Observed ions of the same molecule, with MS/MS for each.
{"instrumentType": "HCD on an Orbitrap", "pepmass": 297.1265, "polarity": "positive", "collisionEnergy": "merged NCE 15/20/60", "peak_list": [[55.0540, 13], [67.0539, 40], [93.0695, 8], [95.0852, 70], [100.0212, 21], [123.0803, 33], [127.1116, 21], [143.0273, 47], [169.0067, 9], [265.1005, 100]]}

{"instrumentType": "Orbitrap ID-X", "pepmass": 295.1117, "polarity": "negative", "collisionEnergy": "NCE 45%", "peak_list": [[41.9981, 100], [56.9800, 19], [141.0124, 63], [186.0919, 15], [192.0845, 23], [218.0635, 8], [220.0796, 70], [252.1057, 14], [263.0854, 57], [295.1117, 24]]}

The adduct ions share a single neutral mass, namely 296.1192 from 297.1265 as [M+H]+, 296.1190 from 295.1117 as [M-H]-.
Formula	C14H20N2O3S
Fragments	from the [M-H]- precursor, 263.0854 C13H15N2O2S-, 220.0796 C12H14NOS-, 192.0845 C11H14NS-, 141.0124 C5H5N2OS-, 41.9981 CNO-
Smiles	COC1(C(=O)Nc2csc(C(N)=O)c2)CCCCCC1
